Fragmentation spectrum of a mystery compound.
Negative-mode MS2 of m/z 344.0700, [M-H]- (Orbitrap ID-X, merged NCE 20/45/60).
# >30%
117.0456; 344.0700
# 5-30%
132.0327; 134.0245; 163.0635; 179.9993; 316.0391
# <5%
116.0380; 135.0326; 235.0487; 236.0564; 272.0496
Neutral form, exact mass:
345.0783
PRECURSOR_FORMULA:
C16H14N3O4S-
Deduce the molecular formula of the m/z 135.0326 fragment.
C7H5NO2-
Which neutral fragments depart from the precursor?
C2H4 (ethylene) to 316.0391
Anyone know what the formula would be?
C16H15N3O4S
Proposed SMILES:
CCOC(=O)c1ccc(NS(=O)(=O)c2c[nH]c3ncccc23)cc1
